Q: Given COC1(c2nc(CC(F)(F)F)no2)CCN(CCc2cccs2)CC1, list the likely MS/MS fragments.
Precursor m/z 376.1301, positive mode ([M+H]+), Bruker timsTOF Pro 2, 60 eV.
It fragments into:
**> 30 %** 111.027 [C6H7S+]
**5–30 %** 67.055 [C5H7+],77.039,137.032 [C4H4F3N2+],205.059 [C8H8F3N2O+]
**≤ 5 %** 85.012,112.076 [C6H10NO+]
